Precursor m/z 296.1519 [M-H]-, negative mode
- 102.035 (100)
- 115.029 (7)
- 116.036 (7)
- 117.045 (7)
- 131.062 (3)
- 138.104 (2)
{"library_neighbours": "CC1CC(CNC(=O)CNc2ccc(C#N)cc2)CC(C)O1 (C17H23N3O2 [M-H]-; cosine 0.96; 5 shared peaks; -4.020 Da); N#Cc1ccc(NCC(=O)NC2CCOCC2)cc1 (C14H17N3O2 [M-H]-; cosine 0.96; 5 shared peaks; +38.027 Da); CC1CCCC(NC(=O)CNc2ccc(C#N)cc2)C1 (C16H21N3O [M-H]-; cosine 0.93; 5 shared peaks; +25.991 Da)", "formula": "C16H19N5O", "smiles": "CC(C)C(NC(=O)CNc1ccc(C#N)cc1)c1ncc[nH]1", "name": "2-[(4-cyanophenyl)amino]-N-[(1S)-1-(1H-imidazol-2-yl)-2-methylpropyl]acetamide", "instrument": "Bruker timsTOF Pro 2", "collision_energy": "60 eV", "ccs": "176.9"}
